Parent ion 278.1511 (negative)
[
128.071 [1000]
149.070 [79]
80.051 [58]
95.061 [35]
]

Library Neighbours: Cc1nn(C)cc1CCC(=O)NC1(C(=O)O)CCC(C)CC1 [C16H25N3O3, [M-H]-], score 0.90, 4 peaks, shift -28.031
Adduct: [M-H]-
Formula: C14H21N3O3
Precursor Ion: C14H20N3O3-
Fragments: 149.070 C8H9N2O-, 128.071 C6H10NO2-, 80.051 C5H6N-
Smiles: Cc1nn(C)cc1CCC(=O)N1CCCCC1C(=O)O
Name: 1-[3-(1,3-dimethyl-1H-pyrazol-4-yl)propanoyl]piperidine-2-carboxylic acid
Instrument: Bruker timsTOF Pro 2
Collision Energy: 40 eV
Ccs: 178.2
